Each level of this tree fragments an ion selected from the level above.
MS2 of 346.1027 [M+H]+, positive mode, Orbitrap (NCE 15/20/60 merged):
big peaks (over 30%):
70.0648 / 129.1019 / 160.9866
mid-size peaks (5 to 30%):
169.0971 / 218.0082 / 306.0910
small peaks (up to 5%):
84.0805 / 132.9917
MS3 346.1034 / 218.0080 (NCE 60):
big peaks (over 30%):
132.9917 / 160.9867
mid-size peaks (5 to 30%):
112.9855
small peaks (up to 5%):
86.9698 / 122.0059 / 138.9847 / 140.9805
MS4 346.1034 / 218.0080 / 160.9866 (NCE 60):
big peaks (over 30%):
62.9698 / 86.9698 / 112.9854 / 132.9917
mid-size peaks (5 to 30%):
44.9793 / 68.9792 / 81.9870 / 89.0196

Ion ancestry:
C14H18F2N3O3S+, minus C6H12N2O gives C8H6F2NO2S+, minus C2H3NO gives C6H3F2OS+
{"formula": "C14H17F2N3O3S", "smiles": "CNC(=O)C1CCCN1C(=O)CNC(=O)c1ccsc1C(F)F"}
